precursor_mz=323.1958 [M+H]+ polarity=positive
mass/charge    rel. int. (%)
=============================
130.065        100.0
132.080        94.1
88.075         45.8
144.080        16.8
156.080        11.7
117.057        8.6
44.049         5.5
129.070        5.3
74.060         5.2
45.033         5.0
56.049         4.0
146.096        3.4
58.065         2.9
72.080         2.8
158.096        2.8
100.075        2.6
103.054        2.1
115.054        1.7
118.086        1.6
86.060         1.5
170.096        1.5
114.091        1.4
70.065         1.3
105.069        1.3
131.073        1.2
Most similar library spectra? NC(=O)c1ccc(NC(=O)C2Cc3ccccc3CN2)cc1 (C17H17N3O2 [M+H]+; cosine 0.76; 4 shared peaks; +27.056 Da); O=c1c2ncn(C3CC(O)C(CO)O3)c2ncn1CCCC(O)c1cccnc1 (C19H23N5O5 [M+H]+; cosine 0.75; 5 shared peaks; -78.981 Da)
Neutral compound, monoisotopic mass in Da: 322.1893
What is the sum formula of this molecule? C17H26N2O4
Calculated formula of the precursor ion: C17H27N2O4+
Interpreted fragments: 156.080 C11H10N+; 144.080 C10H10N+; 132.080 C9H10N+; 130.065 C9H8N+; 88.075 C4H10NO+
What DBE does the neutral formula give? 6
Tentative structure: COCC(O)CN(CCO)CC(O)Cn1ccc2ccccc21
Compound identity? 1-[(2-HYDROXY-3-METHOXYPROPYL)(2-HYDROXYETHYL)AMINO]-3-(1H-INDOL-1-YL)PROPAN-2-OL
Which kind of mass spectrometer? Orbitrap ID-X
Energy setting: NCE 60%
